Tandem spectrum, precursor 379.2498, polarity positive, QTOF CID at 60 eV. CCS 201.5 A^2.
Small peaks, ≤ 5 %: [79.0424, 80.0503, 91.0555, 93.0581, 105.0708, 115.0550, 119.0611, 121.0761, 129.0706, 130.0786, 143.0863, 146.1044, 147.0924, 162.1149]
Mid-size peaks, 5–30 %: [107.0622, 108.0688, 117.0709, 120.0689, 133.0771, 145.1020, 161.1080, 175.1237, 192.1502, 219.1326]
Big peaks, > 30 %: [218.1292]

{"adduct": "[M+H]+", "fragments": "218.1292 C12H16N3O+; 192.1502 C11H18N3+; 145.1020 C11H13+", "diagnostic_ions": "91.0555 = benzyl/tropylium", "formula": "C23H30N4O", "rdbe": "11", "smiles": "CC1(C)CC(NC(=O)NCC2CCN(c3ccncc3)CC2)c2ccccc21"}
